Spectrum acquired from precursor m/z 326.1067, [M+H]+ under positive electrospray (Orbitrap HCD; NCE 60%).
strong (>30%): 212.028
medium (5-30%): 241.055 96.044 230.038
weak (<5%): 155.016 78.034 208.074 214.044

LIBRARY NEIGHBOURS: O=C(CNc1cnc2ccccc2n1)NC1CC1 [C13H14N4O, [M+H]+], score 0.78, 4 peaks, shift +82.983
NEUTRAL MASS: 325.0997
FORMULA: C16H15N5OS
FRAGMENTS: 241.055 C12H9N4S+; 230.038 C11H8N3OS+; 212.028 C11H6N3S+; 96.044 C5H6NO+
RDBE: 12
SMILES: O=C(CNc1nc(-c2ccccn2)nc2sccc12)NC1CC1
